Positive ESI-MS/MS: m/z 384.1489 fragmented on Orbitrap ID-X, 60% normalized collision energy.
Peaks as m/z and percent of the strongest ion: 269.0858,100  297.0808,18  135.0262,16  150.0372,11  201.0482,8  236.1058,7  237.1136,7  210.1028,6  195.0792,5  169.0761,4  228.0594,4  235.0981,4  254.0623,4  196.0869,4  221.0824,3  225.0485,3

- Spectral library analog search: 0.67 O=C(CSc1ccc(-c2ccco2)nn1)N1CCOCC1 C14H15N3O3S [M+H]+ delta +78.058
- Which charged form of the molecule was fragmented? [M+H]+
- Neutral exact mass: 383.1416
- Formulas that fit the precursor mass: C19H21N5O2S (+0.1 ppm), C17H15F2N9 (-0.6 ppm), C18H23ClFN3O3 (+1.1 ppm), C14H24F3N5S2 (-2.3 ppm), C20H22N3O3P (+4.6 ppm); 50 CHNOPSFCl formulas within 5 ppm
- Empirical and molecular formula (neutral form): C19H21N5O2S
- List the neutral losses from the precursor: C4H9NO (morpholine) to 297.0808
- Tentative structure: Cc1ccc(-n2ncc3c(C)nnc(SCC(=O)N4CCOCC4)c32)cc1
